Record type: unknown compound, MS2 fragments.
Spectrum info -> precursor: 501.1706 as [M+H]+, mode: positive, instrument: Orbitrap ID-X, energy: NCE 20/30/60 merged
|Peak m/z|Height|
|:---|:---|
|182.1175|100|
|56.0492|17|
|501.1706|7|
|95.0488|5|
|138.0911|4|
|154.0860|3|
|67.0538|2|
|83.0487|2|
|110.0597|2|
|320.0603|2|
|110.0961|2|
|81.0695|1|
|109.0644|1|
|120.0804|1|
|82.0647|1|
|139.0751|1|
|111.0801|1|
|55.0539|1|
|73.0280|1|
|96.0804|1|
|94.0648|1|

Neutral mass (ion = [M+H]+): 501.1706 - 1.0073 = 500.1633 Da.
Elemental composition C25H26ClFN4O4 (+1.3 ppm, RDBE 14), picked from 213 formulas within 5 ppm.
Subformula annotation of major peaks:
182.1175 C10H16NO2+, loss of C15H11ClFN3O2
138.0911 C8H12NO+, loss of C17H15ClFN3O3
95.0488 C6H7O+, loss of C19H20ClFN4O3
56.0492 C3H6N+, loss of C22H21ClFN3O4
Putative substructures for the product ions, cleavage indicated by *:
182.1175 *CCN1CC2(CC2)C2(C1)OCCO2
Top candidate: Simotinib, C25H26ClFN4O4, SMILES COc1cc2ncnc(Nc3ccc(F)c(Cl)c3)c2cc1OCCN1CC2(CC2)C2(C1)OCCO2
